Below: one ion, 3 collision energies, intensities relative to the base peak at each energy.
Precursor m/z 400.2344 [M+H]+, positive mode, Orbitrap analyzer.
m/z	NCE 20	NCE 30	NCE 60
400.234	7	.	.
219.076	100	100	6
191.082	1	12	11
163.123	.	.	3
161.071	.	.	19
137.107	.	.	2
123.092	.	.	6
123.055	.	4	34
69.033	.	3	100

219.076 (C11H11N2O3+) dominates at low energy and 69.033 (C4H5O+) at high energy.
1. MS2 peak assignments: 219.076 C11H11N2O3+; 191.082 C10H11N2O2+; 161.071 C9H9N2O+; 123.055 C6H7N2O+; 69.033 C4H5O+
2. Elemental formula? C21H29N5O3
3. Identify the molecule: N-[6-({METHYL[3-(1,3,5-TRIMETHYL-1H-PYRAZOL-4-YL)PROPYL]CARBAMOYL}METHOXY)PYRIDIN-3-YL]CYCLOPROPANECARBOXAMIDE
4. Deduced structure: Cc1nn(C)c(C)c1CCCN(C)C(=O)COc1ccc(NC(=O)C2CC2)cn1
